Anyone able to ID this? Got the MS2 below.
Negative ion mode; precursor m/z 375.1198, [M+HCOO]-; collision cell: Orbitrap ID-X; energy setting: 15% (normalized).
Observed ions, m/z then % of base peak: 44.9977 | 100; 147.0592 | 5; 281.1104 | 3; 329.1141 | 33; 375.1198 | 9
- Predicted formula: C15H20F2N2O2S
- Enter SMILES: CSCC(C)NC(=O)NC1CCOC1c1ccc(F)c(F)c1
